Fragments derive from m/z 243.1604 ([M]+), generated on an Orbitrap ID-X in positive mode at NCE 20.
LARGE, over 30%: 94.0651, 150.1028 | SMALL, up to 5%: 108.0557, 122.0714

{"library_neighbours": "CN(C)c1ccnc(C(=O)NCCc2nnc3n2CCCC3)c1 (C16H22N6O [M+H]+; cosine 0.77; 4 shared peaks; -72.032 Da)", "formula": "C14H19N4+", "fragments": "150.1028 C8H12N3+, 122.0714 C6H8N3+, 94.0651 C6H8N+", "class": "Pyrimidines and pyrimidine derivatives", "smiles": "CCCc1ncc(C[n+]2ccccc2C)c(N)n1", "name": "amprolium"}
